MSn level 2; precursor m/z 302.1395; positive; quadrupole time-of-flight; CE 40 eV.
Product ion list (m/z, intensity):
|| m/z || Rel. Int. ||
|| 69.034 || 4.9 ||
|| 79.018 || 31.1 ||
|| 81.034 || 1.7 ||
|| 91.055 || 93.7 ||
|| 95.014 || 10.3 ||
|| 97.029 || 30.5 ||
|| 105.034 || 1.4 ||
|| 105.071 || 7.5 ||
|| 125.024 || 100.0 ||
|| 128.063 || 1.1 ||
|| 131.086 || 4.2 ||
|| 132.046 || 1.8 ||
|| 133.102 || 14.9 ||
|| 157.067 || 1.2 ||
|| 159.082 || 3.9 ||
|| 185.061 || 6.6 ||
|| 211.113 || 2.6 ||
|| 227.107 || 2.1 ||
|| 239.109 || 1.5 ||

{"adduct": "[M+H]+", "formula": "C17H19NO4", "fragments": "125.024 C6H5O3+; 91.055 C7H7+; 79.018 C5H3O+", "smiles": "CC(C)(Cc1ccccc1)C(=O)NCc1ccc(C(=O)O)o1"}
